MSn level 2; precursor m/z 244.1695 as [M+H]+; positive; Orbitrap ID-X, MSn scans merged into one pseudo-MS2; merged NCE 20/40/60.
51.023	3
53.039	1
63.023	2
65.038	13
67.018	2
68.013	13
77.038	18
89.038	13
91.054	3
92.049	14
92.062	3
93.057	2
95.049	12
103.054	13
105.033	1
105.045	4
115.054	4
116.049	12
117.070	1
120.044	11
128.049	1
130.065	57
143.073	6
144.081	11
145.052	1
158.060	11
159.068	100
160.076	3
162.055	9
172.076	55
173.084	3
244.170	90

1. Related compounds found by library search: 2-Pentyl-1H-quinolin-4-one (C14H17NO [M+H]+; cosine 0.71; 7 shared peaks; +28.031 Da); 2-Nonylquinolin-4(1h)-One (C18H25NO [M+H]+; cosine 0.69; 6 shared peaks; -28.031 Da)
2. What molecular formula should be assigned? C16H21NO
3. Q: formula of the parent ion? C16H22NO+
4. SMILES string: CCCCCCCc1cc(=O)c2ccccc2[nH]1
5. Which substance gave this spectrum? 2-heptylquinolin-4(1H)-one
